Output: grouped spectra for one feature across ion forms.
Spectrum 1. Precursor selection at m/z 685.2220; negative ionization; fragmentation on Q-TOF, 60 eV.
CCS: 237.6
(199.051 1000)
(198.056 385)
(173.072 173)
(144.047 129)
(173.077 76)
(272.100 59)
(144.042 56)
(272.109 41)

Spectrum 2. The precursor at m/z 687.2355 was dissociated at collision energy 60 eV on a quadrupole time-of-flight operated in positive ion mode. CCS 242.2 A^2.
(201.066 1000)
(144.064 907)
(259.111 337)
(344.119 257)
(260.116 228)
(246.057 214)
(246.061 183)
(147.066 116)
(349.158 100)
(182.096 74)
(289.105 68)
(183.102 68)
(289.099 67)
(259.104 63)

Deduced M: 343.1146 from 685.2220 as [2M-H]-, 343.1141 from 687.2355 as [2M+H]+.
FORMULA	C15H16F3N3O3
FRAGMENTS	from the [2M-H]- precursor, 199.051 C11H7N2O2-, 173.072 C10H9N2O-
NAME	3-methyl-1-[(2-oxo-1,2-dihydroquinolin-4-yl)methyl]-3-(3,3,3-trifluoro-2-hydroxypropyl)urea
SMILES	c1ccc2c(CNC(=O)N(C)CC(O)C(F)(F)F)cc(=O)[nH]c2c1
